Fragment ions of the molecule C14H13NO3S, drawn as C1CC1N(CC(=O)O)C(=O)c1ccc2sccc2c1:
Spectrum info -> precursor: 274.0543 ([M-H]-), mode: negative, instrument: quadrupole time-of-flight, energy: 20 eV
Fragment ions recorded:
# ProductMz, RA, Annotation
230.065, 1.00, C13H12NOS-
274.055, 0.58, C14H12NO3S-
228.049, 0.47, C13H10NOS-
175.022, 0.30, C10H7OS-
133.012, 0.27, C8H5S-
212.054, 0.17, C13H10NS-
190.033, 0.15, C10H8NOS-
96.046, 0.10, C5H6NO-
CCS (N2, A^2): 166.0
